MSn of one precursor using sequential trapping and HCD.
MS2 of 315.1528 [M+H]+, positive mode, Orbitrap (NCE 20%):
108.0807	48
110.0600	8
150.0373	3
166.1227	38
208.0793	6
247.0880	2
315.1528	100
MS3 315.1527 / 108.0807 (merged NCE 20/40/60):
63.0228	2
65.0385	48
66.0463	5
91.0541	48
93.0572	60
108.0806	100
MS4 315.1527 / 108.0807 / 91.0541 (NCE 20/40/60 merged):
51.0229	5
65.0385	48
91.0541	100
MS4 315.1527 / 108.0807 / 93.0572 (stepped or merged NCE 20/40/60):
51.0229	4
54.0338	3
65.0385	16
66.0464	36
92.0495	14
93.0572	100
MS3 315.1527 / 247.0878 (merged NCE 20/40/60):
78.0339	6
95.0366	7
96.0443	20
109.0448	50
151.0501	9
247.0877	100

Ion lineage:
C18H23N2OS+, minus C11H13NOS gives C7H10N+, minus H3N gives C7H7+
C18H23N2OS+, minus C11H13NOS gives C7H10N+, minus CH3 gives C6H7N+
Q: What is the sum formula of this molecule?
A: C18H22N2OS
Q: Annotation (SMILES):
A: CCCCOc1ccc(NC(=S)Nc2ccc(C)cc2)cc1
